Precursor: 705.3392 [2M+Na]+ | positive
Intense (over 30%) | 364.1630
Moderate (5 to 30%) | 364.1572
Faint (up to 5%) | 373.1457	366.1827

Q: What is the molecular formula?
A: C19H23N3O3
Q: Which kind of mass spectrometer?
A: Bruker timsTOF Pro 2
Q: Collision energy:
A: 40 eV
Q: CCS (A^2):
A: 256.4
